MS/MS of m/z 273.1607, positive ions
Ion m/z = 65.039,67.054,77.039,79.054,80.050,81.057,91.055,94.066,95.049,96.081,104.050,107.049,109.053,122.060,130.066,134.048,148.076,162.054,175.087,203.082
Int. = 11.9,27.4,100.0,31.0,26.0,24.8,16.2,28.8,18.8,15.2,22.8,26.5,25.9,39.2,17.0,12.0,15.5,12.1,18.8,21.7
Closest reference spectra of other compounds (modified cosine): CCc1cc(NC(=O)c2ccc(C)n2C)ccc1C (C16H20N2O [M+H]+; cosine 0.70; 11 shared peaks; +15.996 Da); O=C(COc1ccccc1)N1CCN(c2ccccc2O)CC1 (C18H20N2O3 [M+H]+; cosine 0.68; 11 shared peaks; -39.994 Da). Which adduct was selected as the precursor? [M+H]+. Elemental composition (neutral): C16H20N2O2. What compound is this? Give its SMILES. CCOc1cc(NC(=O)C2(C#N)CCCC2)ccc1C. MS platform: Bruker timsTOF Pro 2. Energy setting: 60 eV. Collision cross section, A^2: 171.3.
